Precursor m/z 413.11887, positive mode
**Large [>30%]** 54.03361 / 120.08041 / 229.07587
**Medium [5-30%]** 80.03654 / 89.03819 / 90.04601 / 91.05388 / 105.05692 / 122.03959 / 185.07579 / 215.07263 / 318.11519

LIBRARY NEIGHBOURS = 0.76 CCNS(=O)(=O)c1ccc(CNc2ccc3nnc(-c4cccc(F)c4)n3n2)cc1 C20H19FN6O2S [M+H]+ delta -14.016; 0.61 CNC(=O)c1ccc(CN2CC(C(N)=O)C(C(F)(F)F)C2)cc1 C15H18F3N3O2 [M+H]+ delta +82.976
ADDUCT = [M+H]+
NEUTRAL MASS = 412.1118
CANDIDATE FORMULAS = C19H17FN6O2S (-0.4 ppm), C13H16F4N6O5 (-0.6 ppm), C10H17F5N6O6 (-3.3 ppm), C13H27F2O8PS (-4.0 ppm); 115 CHNOPSFCl formulas within 5 ppm
FORMULA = C19H17FN6O2S
FRAGMENTS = 318.11519 C18H13FN5+, 215.07263 C11H8FN4+, 91.05388 C7H7+, 89.03819 C7H5+
SMILES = c1ccc(-c2nnc3ccc(NCc4ccc(S(=O)(=O)NC)cc4)nn23)c(F)c1
INSTRUMENT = Orbitrap ID-X
COLLISION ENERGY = NCE 60
